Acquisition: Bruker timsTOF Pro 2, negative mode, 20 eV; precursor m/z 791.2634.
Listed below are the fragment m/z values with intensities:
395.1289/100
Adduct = [2M-H]-
Neutral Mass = 396.1355
Formula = C18H24N2O6S
Precursor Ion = C36H47N4O12S2-
